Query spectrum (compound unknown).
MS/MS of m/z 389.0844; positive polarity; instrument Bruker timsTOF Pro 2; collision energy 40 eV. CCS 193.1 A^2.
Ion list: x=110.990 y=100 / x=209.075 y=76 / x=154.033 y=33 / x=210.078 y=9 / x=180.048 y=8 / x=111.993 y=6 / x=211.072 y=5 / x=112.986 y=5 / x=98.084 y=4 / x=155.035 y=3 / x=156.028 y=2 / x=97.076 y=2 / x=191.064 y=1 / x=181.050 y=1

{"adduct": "[M+H]+", "formula": "C18H17ClN4O2S", "rdbe": "12", "smiles": "c1(CN2CCN(C(=O)c3cccs3)CC2)nnc(-c2ccccc2Cl)o1", "name": "1-{[5-(2-chlorophenyl)-1,3,4-oxadiazol-2-yl]methyl}-4-(thiophene-2-carbonyl)piperazine"}
